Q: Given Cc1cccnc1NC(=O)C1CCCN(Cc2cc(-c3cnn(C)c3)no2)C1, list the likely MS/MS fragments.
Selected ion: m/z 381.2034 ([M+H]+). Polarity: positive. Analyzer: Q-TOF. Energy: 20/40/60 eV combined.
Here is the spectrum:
381.204 100
124.077 44
109.077 43
134.072 32
273.135 31
245.140 23
96.082 17
121.077 15
162.067 15
92.050 13
175.087 12
108.056 8
215.130 8
152.072 8
203.118 6
166.087 5
Collision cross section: 193.6
